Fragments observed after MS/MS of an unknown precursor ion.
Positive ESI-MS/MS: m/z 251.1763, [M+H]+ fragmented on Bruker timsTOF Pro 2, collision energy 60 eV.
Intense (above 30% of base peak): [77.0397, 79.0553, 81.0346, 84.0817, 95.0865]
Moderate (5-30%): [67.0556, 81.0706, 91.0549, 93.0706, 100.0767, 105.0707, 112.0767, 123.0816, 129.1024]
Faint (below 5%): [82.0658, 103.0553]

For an [M+H]+ ion, the uncharged species has mass 251.1763 - 1.0073 = 250.1690 Da.
Candidates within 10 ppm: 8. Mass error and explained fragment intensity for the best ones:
C7H22N8S +0.8 ppm, 47%
C14H22N2O2 +3.6 ppm, 95%
C7H19FN8O +9.7 ppm, 62%
Formula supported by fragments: C14H22N2O2, +3.6 ppm, RDBE 5.
MS2 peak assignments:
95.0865 C7H11+, loss of C7H12N2O2
84.0817 C5H10N+, loss of C9H13NO2; tetrahydropyridinium (piperidine type)
81.0346 C5H5O+, loss of C9H18N2O
79.0553 C6H7+, loss of C8H16N2O2
77.0397 C6H5+, loss of C8H18N2O2
Structure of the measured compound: 1-(2-cyclohexylideneacetyl)piperidine-3-carboxamide, C14H22N2O2, NC(=O)C1CCCN(C(=O)C=C2CCCCC2)C1.
Without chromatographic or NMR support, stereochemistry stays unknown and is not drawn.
